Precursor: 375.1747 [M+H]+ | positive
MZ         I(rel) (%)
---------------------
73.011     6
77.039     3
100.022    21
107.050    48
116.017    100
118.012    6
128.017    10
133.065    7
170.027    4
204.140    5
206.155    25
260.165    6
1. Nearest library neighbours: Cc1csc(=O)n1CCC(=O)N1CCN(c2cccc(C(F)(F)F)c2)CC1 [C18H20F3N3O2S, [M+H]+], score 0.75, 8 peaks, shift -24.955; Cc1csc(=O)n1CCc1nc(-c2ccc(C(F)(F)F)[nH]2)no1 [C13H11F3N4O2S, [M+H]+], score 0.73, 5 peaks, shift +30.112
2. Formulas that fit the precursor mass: C25H23FO2 (-2.1 ppm), C20H26N2O3S (+2.7 ppm), C14H28F2N2O5S (-3.4 ppm), C10H24F2N8O3S (+3.8 ppm), C15H30ClF2N2O2P (-7.3 ppm); 89 CHNOPSFCl formulas within 10 ppm
3. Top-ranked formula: C20H26N2O3S
4. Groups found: amide; phenol; benzene ring; piperidine; thiazole
5. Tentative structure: Cc1csc(=O)n1CCC(=O)N1CCC(CCc2ccc(O)cc2)CC1
6. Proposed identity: 3-(3-{4-[2-(4-hydroxyphenyl)ethyl]piperidin-1-yl}-3-oxopropyl)-4-methyl-2,3-dihydro-1,3-thiazol-2-one
7. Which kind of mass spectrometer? Bruker timsTOF Pro 2
8. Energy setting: 60 eV
9. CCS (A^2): 195.2
